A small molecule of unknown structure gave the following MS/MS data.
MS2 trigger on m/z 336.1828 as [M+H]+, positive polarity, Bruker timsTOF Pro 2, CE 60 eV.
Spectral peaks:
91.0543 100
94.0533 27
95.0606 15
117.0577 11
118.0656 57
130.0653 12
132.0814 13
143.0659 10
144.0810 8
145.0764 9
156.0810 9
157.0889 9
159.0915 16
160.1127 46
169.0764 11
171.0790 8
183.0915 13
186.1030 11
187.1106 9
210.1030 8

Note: [M+H]+ assumed; M = 336.1828 - 1.0073 = 335.1755 Da.
26 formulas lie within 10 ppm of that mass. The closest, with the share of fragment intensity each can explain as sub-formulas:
C16H22FN5O2 -0.7 ppm, 96%
C17H26N3O2P -2.2 ppm, 96%
C19H21N5O +2.7 ppm, 98%
Tie-break: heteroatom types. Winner C19H21N5O (+2.7 ppm, RDBE 12); runner-up C16H22FN5O2 needs more element kinds.
Fragment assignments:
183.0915 C12H11N2+, loss of C7H11N3O
159.0915 C10H11N2+, loss of C9H11N3O
95.0606 C5H7N2+, loss of C14H15N3O
94.0533 C5H6N2+, loss of C14H16N3O
91.0543 C7H7+, loss of C12H15N5O
Suggested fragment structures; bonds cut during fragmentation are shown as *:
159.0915 *c1cnn(-c2ccc(C)cc2)c1*
95.0606 *c1cnnc(C)c1
94.0533 *c1cnnc(C)c1
91.0543 *c1ccc(C)cc1
It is 6-methyl-N-[1-(4-methylphenyl)-5-propyl-1H-pyrazol-4-yl]pyridazine-4-carboxamide, C19H21N5O; SMILES string CCCc1c(NC(=O)c2cnnc(C)c2)cnn1-c1ccc(C)cc1.
